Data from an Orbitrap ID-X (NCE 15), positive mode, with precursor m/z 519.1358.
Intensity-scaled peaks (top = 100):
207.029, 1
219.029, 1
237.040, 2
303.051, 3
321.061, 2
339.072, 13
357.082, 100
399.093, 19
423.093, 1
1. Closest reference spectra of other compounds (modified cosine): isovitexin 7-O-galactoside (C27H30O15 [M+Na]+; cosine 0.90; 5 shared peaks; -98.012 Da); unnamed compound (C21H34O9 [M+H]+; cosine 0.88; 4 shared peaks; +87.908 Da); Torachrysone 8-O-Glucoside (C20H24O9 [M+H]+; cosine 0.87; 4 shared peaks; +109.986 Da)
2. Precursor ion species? [M+H]+
3. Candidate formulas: C34H19ClN4 (-2.5 ppm), C21H26O15 (+2.6 ppm), C15H33ClFN2O10PS (+3.7 ppm), C13H29Cl2FN6O10 (-4.1 ppm), C17H24FN8O6PS (+4.6 ppm); 286 CHNOPSFCl formulas within 5 ppm
4. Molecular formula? C21H26O15
5. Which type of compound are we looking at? Phenylpropanoids and polyketides > Coumarins and derivatives > Coumarin glycosides
6. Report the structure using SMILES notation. O=c1ccc2c(O)c(C3OC(CO)C(O)C(O)C3O)c(O)c(OC3OC(CO)C(O)C(O)C3O)c2o1
